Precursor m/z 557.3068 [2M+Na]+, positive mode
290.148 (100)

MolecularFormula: C13H21N3O3
Which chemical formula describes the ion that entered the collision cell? C26H42N6NaO6+
Annotated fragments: 290.148 C13H21N3NaO3+
Instrument: Bruker timsTOF Pro 2
CE: 20 eV
Collision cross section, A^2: 251.1
